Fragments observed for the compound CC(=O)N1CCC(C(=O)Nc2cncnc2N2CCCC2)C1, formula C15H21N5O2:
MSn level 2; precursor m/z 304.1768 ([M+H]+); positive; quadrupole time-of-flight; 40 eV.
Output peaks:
mass=70.066, height=5 C4H8N+
mass=98.061, height=23 C5H8NO+
mass=112.077, height=4 C6H10NO+
mass=123.067, height=5 C5H7N4+
mass=149.047, height=3 C6H5N4O+
mass=150.103, height=2 C8H12N3+
mass=163.098, height=4 C8H11N4+
mass=165.114, height=100 C8H13N4+
mass=177.114, height=7 C9H13N4+
mass=191.093, height=28 C9H11N4O+
mass=262.167, height=4 C13H20N5O+
mass=304.177, height=9 C15H22N5O2+
